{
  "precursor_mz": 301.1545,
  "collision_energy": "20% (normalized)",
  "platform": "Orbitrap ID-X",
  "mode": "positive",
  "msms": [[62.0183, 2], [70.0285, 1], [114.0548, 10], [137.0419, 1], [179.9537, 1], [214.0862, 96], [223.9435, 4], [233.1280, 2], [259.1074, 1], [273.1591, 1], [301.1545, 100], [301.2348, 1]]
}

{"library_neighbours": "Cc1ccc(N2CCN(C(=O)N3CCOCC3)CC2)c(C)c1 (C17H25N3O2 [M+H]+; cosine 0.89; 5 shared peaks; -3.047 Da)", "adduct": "[M+H]+", "formula": "C17H20N2O3", "fragments": "214.0862 C13H12NO2+; 114.0548 C5H8NO2+", "smiles": "O=C(c1cccc2c1CCN2C(=O)C1CC1)N1CCOCC1"}
